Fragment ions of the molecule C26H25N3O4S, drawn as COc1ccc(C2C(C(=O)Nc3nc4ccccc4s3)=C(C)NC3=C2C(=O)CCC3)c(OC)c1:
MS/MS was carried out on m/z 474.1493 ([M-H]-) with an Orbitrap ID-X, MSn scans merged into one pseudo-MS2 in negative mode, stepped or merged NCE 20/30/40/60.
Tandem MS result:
m=92.0267 i=2.7, m=106.0662 i=3.1, m=118.0663 i=3.4, m=122.0070 i=2.0, m=142.0662 i=4.5, m=149.0177 i=100.0, m=158.0610 i=5.7, m=160.0767 i=44.5, m=298.1446 i=16.5, m=336.0811 i=53.3
